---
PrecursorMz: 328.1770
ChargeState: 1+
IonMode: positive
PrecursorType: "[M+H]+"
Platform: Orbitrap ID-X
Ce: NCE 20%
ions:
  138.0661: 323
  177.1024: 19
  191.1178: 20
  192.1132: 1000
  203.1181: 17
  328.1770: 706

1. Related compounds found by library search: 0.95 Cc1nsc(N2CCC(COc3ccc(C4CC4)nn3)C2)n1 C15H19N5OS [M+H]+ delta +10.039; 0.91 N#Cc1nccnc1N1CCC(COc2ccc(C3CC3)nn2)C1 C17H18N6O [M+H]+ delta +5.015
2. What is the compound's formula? C17H21N5O2
3. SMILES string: COc1cnc(N2CCC(COc3ccc(C4CC4)nn3)C2)nc1
4. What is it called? 3-cyclopropyl-6-{[1-(5-methoxypyrimidin-2-yl)pyrrolidin-3-yl]methoxy}pyridazine
